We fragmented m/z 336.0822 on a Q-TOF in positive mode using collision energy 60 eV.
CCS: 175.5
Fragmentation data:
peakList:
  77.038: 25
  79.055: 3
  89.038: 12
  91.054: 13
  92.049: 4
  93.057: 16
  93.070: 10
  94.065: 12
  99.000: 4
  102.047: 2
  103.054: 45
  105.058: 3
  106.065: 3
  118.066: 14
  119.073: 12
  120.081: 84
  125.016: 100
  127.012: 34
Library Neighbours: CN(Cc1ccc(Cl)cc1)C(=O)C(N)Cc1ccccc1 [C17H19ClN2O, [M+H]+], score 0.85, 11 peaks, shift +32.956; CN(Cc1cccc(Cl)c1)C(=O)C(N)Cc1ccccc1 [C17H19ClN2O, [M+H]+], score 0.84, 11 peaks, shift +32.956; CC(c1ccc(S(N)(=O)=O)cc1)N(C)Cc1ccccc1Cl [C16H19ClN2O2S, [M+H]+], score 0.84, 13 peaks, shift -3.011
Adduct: [M+H]+
Neutral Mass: 335.0747
Formula: C17H18ClNO2S
Fragments: 125.016 C7H6Cl+, 120.081 C8H10N+, 119.073 C8H9N+, 118.066 C8H8N+, 103.054 C8H7+, 91.054 C7H7+, 89.038 C7H5+, 77.038 C6H5+
Groups: amide; benzene ring; aryl chloride
Smiles: c1(C)c(CS(C)=O)cccc1NC(=O)Cc1cccc(Cl)c1
Name: 2-(3-chlorophenyl)-N-[3-(methanesulfinylmethyl)-2-methylphenyl]acetamide
